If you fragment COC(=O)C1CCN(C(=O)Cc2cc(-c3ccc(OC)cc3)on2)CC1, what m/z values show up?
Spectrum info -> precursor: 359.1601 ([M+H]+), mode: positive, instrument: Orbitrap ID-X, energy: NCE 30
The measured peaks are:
84.0807:15 112.0756:44 135.0441:39 142.0863:38 144.1019:100 170.0813:10 188.0706:44 216.0655:49 245.0919:10 299.1391:27 327.1338:9 359.1597:33
